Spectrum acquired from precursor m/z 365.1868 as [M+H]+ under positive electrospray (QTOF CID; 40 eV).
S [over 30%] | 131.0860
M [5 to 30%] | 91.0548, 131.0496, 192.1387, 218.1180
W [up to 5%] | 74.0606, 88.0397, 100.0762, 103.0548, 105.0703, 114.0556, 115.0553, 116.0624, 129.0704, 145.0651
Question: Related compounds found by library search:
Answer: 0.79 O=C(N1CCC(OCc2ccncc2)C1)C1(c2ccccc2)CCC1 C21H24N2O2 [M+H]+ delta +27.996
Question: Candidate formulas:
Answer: C22H24N2O3 (+2.3 ppm), C17H33ClN2S2 (+5.9 ppm), C15H29FN4OS2 (+7.8 ppm), C18H20N8O (+9.7 ppm); 58 CHNOPSFCl formulas within 10 ppm
Question: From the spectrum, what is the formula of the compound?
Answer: C22H24N2O3
Question: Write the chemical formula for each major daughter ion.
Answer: 131.0860 C10H11+; 131.0496 C9H7O+; 91.0548 C7H7+
Question: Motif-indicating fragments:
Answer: 91.0548 = benzyl/tropylium
Question: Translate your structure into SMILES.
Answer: O=C(NCc1coc2ccccc12)N1CCOC(CCc2ccccc2)C1
